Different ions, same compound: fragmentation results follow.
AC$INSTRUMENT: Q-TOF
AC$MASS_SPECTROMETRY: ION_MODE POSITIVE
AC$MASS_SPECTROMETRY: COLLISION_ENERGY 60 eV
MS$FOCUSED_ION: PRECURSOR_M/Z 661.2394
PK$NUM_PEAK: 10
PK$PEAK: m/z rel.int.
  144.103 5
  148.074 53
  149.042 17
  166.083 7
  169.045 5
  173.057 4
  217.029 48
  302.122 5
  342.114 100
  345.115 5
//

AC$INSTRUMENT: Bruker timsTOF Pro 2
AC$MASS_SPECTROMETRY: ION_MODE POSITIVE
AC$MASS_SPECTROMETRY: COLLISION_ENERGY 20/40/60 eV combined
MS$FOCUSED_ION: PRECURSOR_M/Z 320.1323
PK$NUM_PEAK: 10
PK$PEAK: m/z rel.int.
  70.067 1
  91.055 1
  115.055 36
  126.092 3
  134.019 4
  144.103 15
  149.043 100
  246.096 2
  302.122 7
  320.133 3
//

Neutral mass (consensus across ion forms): 319.1251 from 661.2394 as [2M+Na]+, 319.1250 from 320.1323 as [M+H]+
Molecular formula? C17H21NO3S. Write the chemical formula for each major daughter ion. from the [M+H]+ precursor, 302.122 C17H20NO2S+, 149.043 C9H9S+, 144.103 C7H14NO2+, 134.019 C8H6S+, 115.055 C9H7+. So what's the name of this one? 3-[N-cyclopropyl-1-(3,4-dihydro-1H-2-benzothiopyran-1-yl)formamido]-2-methylpropanoic acid. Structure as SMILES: S1CCc2ccccc2C1C(=O)N(CC(C)C(=O)O)C1CC1.
